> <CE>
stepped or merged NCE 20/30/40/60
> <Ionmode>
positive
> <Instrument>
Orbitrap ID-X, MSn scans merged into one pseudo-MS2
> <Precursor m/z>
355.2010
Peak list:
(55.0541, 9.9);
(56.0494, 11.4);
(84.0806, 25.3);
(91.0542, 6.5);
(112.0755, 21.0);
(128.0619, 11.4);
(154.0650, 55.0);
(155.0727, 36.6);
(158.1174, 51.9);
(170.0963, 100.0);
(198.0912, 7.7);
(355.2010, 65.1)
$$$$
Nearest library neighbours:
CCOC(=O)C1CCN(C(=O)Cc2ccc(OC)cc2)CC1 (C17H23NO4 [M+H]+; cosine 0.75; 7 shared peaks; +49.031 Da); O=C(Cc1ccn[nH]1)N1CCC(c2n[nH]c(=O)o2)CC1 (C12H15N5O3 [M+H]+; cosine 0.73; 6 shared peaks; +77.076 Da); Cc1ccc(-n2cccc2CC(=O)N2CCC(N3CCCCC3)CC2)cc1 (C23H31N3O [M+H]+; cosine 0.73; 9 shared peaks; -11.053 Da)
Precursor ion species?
[M+H]+
Deduce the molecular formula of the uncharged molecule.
C21H26N2O3
Annotate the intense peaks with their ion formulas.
170.0963 C12H12N+, 158.1174 C8H16NO2+, 155.0727 C11H9N+, 154.0650 C11H8N+, 84.0806 C5H10N+
Informative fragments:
84.0806 = tetrahydropyridinium (piperidine type)
Report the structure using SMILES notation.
CCOC(=O)C1CCN(C(=O)Cc2cccn2-c2ccc(C)cc2)CC1
Structure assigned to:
ETHYL 1-{2-[1-(4-METHYLPHENYL)-1H-PYRROL-2-YL]ACETYL}PIPERIDINE-4-CARBOXYLATE
